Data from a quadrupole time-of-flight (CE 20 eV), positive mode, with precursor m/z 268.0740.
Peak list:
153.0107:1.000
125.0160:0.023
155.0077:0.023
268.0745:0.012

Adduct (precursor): [M+H]+. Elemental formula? C13H14ClNO3. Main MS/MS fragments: 153.0107 C8H6ClO+. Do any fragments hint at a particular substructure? 125.0160 = chlorobenzyl. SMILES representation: C=CCN(CC(=O)O)C(=O)c1ccc(Cl)c(C)c1.
